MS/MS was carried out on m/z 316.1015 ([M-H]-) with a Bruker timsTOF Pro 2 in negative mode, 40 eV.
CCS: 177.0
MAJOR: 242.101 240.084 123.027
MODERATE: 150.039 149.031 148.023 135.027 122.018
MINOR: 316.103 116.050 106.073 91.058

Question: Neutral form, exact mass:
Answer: 317.1086
Question: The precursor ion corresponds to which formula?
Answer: C17H18NO3S-
Question: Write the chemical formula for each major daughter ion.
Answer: 242.101 C15H16NS-, 240.084 C15H14NS-, 150.039 C8H8NS-, 135.027 C8H7S-, 123.027 C7H7S-
Question: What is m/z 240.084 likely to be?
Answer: C15H14NS-
Question: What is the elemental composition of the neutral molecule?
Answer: C17H19NO3S
Question: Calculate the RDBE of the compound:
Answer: 9
Question: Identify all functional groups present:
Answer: carboxylic acid, alcohol, tertiary amine, benzene ring, pyrrolidine, thiophene
Question: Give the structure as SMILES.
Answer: O=C(O)c1cccc(CN2CC(CO)C(c3ccsc3)C2)c1
